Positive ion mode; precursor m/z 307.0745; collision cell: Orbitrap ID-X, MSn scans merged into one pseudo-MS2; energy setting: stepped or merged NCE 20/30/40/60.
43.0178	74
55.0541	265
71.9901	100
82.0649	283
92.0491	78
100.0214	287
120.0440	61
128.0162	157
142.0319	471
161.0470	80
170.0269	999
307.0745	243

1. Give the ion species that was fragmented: [M+H]+
2. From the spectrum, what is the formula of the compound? C14H14N2O4S
3. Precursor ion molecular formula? C14H15N2O4S+
4. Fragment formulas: 170.0269 C7H8NO2S+, 142.0319 C6H8NOS+, 100.0214 C4H6NS+
5. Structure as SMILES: Cc1nc(SCC(=O)Nc2ccc3c(c2)OCO3)oc1C
